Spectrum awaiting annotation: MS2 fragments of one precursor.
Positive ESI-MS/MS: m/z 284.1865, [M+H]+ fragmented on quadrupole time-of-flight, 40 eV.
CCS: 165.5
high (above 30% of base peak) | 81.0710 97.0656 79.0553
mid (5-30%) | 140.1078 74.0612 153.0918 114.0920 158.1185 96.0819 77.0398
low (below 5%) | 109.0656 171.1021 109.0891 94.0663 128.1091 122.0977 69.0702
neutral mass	283.1784
precursor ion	C15H26NO4+
fragments	158.1185 C8H16NO2+, 153.0918 C9H13O2+, 140.1078 C8H14NO+, 114.0920 C6H12NO+, 97.0656 C6H9O+, 81.0710 C6H9+, 79.0553 C6H7+, 74.0612 C3H8NO+
formula	C15H25NO4
rdbe	4
groups	amide; alcohol; morpholine
smiles	O=C(C1CCC(O)CC1)N1CCOC2(CCCOC2)C1
